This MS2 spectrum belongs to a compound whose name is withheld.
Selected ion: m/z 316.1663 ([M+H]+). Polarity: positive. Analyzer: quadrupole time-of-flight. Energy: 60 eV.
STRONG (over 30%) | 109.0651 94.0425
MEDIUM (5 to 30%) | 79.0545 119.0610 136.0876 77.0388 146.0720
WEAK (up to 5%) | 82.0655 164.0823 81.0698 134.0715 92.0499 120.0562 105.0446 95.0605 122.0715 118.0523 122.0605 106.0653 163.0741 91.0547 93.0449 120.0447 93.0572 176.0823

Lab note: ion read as [M+H]+, so M = 316.1663 - 1.0073 = 315.1590 Da.
The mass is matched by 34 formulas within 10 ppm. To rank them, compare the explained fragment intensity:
C10H21N9OS +0.1 ppm, 100%
C17H21N3O3 +2.3 ppm, 100%
C15H26NO4P -2.9 ppm, 100%
C11H22N7O2P +5.6 ppm, 100%
Equal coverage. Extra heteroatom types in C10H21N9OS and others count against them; C17H21N3O3 stands (+2.3 ppm, RDBE 9).
Fragment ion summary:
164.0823 C8H10N3O+, loss of C9H12O2
146.0720 C8H8N3+, loss of C9H14O3
136.0876 C7H10N3+, loss of C10H12O3
119.0610 C7H7N2+, loss of C10H15NO3
109.0651 C7H9O+, loss of C10H13N3O2
82.0655 C5H8N+, loss of C12H14N2O3
81.0698 C6H9+, loss of C11H13N3O3
79.0545 C6H7+, loss of C11H15N3O3
77.0388 C6H5+, loss of C11H17N3O3
Pretty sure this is 2-(5-{[(5-ethylfuran-2-yl)methyl]amino}-3-(2-methylfuran-3-yl)-1H-pyrazol-1-yl)ethan-1-ol, C17H21N3O3, SMILES CCc1ccc(CNc2cc(-c3ccoc3C)nn2CCO)o1.
